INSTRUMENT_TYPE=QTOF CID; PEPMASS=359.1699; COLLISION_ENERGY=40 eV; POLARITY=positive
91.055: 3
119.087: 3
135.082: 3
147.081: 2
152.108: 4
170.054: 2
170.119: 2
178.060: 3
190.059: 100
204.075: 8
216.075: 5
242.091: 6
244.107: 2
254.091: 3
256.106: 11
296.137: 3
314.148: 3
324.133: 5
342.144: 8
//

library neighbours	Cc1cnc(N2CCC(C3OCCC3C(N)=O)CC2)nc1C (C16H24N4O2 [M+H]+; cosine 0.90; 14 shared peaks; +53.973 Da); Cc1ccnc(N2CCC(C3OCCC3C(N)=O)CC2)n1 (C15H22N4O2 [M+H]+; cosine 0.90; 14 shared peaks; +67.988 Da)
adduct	[M+H]+
neutral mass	358.1617
candidate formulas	C13H22F4N4O3 (-0.5 ppm), C16H21F3N4O2 (+2.7 ppm), C16H27FN4S2 (-9.8 ppm); 68 CHNOPSFCl formulas within 10 ppm
formula	C16H21F3N4O2
precursor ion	C16H22F3N4O2+
fragments	342.144 C16H19F3N3O2+, 256.106 C12H13F3N3+, 190.059 C7H7F3N3+
neutral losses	H3N (ammonia) to 342.144
smiles	Cc1cc(C(F)(F)F)nc(N2CCC(C3OCCC3C(N)=O)CC2)n1
